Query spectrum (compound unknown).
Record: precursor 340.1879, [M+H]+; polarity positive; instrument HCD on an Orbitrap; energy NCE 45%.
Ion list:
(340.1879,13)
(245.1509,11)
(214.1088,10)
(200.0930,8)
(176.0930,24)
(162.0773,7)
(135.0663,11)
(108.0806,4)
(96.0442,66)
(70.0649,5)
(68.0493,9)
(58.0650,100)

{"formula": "C17H21N7O", "smiles": "Cc1cc(CN2CC3CN(c4ncnc5c4ncn5C)CC3C2)on1"}
